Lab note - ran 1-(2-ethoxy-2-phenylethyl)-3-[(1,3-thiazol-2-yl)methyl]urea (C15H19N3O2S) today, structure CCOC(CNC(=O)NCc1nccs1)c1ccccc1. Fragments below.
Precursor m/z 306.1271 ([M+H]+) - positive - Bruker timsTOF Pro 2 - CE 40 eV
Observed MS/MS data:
ProductMz = 141.0123,120.0810,115.0328,103.0546,98.0062,86.0059
Int. = 6,17,18,6,100,3
annotation = C5H5N2OS+,C8H10N+,C4H7N2S+,C8H7+,C4H4NS+,C3H4NS+
CCS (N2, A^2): 170.0
